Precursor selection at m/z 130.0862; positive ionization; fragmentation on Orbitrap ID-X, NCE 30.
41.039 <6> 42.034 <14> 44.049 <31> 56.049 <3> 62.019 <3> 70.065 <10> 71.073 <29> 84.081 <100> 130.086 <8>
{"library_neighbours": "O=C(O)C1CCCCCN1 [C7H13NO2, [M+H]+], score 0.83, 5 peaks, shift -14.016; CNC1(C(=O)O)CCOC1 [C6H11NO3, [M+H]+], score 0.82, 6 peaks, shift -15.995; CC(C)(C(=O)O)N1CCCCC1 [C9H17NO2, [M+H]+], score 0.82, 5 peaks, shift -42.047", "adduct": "[M+H]+", "formula": "C6H11NO2", "fragments": "84.081 C5H10N+, 71.073 C4H9N+, 70.065 C4H8N+, 56.049 C3H6N+, 44.049 C2H6N+, 42.034 C2H4N+, 41.039 C3H5+", "rdbe": "2", "smiles": "CN(CC(=O)O)C1CC1"}
